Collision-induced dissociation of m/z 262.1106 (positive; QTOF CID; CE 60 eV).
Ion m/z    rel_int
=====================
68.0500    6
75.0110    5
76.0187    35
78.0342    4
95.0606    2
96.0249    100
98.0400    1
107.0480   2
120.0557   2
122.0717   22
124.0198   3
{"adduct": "[M+H]+", "precursor_ion": "C12H13FN5O+", "fragments": "122.0717 C6H8N3+, 96.0249 C5H3FN+, 76.0187 C5H2N+", "formula": "C12H12FN5O", "rdbe": "9", "smiles": "O=C(NC1CCCn2ncnc21)c1cncc(F)c1", "name": "5-fluoro-N-{5H,6H,7H,8H-[1,2,4]triazolo[1,5-a]pyridin-8-yl}pyridine-3-carboxamide"}
